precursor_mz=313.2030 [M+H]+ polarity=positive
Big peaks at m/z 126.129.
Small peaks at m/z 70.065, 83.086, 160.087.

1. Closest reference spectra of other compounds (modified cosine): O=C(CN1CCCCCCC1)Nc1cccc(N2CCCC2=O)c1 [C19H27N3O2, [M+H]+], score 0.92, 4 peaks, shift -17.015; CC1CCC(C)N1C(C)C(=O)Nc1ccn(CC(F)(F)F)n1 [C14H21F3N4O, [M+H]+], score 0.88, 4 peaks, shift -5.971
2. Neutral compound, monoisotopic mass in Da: 312.1950
3. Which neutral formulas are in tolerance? C10H26ClFN8 (+1.4 ppm), C18H24N4O (+2.3 ppm), C8H22F2N10O (+3.6 ppm), C11H21FN10 (+7.2 ppm); 20 CHNOPSFCl formulas within 10 ppm
4. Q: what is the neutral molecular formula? C18H24N4O
5. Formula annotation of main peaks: 126.129 C8H16N+, 83.086 C6H11+
6. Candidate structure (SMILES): CC1CCC(C)N1C(C)C(=O)Nc1c[nH]nc1-c1ccccc1
7. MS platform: Bruker timsTOF Pro 2
8. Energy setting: 40 eV
9. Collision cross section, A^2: 169.1
